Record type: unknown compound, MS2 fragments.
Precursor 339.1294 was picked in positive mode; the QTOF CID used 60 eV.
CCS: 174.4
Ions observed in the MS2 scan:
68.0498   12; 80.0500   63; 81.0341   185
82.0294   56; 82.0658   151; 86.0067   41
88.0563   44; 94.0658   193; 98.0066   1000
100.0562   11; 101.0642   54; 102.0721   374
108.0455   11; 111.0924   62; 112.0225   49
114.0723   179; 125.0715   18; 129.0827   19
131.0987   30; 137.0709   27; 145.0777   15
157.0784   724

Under [M+H]+, neutral M equals 339.1294 - 1.0073 = 338.1221 Da.
Of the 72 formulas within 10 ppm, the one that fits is C15H19FN4O2S (+2.5 ppm, RDBE 8).
How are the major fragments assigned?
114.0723 C6H9FN+, loss of C9H11N3O2S
111.0924 C6H11N2+, loss of C9H9FN2O2S
102.0721 C5H9FN+, loss of C10H11N3O2S
101.0642 C5H8FN+, loss of C10H12N3O2S
88.0563 C4H7FN+, loss of C11H13N3O2S
82.0658 C5H8N+, loss of C10H12FN3O2S
80.0500 C5H6N+, loss of C10H14FN3O2S
Compound: O=C(NCc1ccoc1)NCC1CC(F)CN1Cc1nccs1; Formula: C15H19FN4O2S
